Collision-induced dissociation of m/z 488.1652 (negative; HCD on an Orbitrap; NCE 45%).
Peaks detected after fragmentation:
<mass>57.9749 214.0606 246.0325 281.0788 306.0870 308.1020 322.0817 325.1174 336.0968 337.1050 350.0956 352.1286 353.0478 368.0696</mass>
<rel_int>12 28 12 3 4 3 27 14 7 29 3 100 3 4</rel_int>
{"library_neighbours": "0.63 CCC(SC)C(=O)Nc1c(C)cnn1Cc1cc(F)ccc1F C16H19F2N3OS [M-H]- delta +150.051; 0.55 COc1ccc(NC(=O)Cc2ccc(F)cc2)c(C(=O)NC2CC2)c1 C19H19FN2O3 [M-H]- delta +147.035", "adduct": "[M-H]-", "candidate_formulas": "C27H27N3O4S (+0.5 ppm), C18H28ClN7O7 (-2.9 ppm), C26H32ClNO4S (-3.2 ppm), C12H31F3N7O6PS (-4.4 ppm); 155 CHNOPSFCl formulas within 5 ppm", "formula": "C27H27N3O4S", "smiles": "COc1ccc(C2C3=C(CCCC3=O)Nc3[nH]c(SCc4ccc(C)cc4)nc(=O)c32)cc1OC"}
